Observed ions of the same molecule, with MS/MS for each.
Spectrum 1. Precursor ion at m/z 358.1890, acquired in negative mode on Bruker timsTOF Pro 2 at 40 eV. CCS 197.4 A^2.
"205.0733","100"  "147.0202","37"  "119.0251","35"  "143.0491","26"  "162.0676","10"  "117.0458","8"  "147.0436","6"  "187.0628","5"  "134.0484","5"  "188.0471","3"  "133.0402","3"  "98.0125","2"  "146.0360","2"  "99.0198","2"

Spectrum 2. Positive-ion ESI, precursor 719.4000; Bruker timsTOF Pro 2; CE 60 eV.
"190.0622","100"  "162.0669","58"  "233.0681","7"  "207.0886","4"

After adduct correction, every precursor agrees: 359.1963 from 358.1890 as [M-H]-; 359.1964 from 719.4000 as [2M+H]+.
1. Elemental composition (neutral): C18H25N5O3
2. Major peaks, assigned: from the [2M+H]+ precursor, 233.0681 C10H9N4O3+; 207.0886 C9H11N4O2+; 190.0622 C9H8N3O2+; 162.0669 C8H8N3O+
3. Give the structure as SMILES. Cc1nn(CC(=O)NC(=O)NC2CCCC(C)C2C)c(=O)c(C#N)c1C
4. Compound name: 1-[2-(5-cyano-3,4-dimethyl-6-oxo-1,6-dihydropyridazin-1-yl)acetyl]-3-(2,3-dimethylcyclohexyl)urea
